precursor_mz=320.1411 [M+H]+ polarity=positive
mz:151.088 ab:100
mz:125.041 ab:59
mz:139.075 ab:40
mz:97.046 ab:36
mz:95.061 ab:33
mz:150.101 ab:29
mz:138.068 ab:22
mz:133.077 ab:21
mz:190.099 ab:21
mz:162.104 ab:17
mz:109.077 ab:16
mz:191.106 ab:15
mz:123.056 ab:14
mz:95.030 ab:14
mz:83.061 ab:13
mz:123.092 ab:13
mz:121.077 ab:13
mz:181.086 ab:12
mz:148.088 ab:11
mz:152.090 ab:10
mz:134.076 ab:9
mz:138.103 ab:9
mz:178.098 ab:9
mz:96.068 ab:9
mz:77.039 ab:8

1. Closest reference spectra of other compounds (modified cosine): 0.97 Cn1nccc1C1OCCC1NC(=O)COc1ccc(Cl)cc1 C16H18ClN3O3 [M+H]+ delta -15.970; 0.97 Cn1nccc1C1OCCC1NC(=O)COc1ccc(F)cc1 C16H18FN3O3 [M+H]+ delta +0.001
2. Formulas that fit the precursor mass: C9H24ClFN5O2P (-0.6 ppm), C11H21F4N3OS (-1.0 ppm), C16H18FN3O3 (+1.9 ppm), C13H23Cl2N5 (+2.4 ppm), C12H22F4NO2P (+4.4 ppm); 43 CHNOPSFCl formulas within 10 ppm
3. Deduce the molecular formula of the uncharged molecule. C16H18FN3O3
4. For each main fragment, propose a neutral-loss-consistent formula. 150.101 C8H12N3+; 125.041 C7H6FO+; 97.046 C6H6F+
5. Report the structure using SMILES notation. Cn1nccc1C1OCCC1NC(=O)COc1ccccc1F
6. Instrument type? Bruker timsTOF Pro 2
7. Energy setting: 40 eV
8. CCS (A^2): 175.6
